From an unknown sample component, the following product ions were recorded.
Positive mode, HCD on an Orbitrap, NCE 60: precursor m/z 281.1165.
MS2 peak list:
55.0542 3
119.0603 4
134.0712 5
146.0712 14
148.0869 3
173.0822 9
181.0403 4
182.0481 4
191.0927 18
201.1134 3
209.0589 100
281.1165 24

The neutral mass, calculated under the [M+H]+ assumption, is 281.1165 - 1.0073 = 280.1092 Da.
formula_candidates=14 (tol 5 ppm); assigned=C13H17ClN4O; error=+0.5 ppm; rdbe=7
Subformula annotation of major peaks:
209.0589 C9H10ClN4+, loss of C4H8O
201.1134 C11H13N4+, loss of C2H5ClO
182.0481 C8H9ClN3+, loss of C5H9NO
173.0822 C9H9N4+, loss of C4H9ClO
148.0869 C8H10N3+, loss of C5H8ClNO
146.0712 C8H8N3+, loss of C5H10ClNO
55.0542 C4H7+, loss of C9H11ClN4O
Annotation: Cc1nn(C)c2nc(N3CCC(O)CC3)cc(Cl)c12, C13H17ClN4O
